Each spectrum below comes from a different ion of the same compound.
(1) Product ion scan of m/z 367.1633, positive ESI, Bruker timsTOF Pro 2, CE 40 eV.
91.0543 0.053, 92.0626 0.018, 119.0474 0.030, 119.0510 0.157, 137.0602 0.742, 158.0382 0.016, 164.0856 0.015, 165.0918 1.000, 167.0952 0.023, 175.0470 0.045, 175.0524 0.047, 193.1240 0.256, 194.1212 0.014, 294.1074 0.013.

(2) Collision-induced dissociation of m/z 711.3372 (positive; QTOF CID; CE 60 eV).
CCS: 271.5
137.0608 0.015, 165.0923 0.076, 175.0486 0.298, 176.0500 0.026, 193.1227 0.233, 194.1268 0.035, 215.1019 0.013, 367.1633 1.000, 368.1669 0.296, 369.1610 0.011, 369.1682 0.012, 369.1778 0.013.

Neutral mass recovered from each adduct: 344.1741 from 367.1633 as [M+Na]+, 344.1740 from 711.3372 as [2M+Na]+.
Chemical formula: C19H24N2O4
Annotated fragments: from the [M+Na]+ precursor, 193.1240 C12H17O2+, 165.0918 C10H13O2+, 137.0602 C8H9O2+, 119.0510 C8H7O+, 91.0543 C7H7+
Report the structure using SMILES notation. CCOc1ccc(C(C)NC(=O)c2coc(C3CC3)n2)cc1OCC
